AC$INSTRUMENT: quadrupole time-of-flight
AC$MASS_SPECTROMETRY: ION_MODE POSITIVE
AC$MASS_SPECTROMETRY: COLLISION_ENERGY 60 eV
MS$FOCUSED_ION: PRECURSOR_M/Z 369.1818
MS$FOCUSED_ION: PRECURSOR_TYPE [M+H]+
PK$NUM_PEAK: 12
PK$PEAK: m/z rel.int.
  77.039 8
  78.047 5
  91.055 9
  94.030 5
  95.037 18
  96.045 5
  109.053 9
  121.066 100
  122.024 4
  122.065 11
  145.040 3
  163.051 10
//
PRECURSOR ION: C21H25N2O4+
FRAGMENTS: 121.066 C8H9O+; 109.053 C6H7NO+; 96.045 C5H6NO+; 95.037 C5H5NO+; 94.030 C5H4NO+; 91.055 C7H7+; 78.047 C6H6+; 77.039 C6H5+
DIAGNOSTIC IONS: 121.066 = methoxybenzyl; 91.055 = benzyl/tropylium; 77.039 = phenyl
FORMULA: C21H24N2O4
GROUPS: amide, methoxy, benzene ring, pyridine
SMILES: COc1ccc(CN(C(=O)c2ccnc(OC3CCOC3)c2)C2CC2)cc1
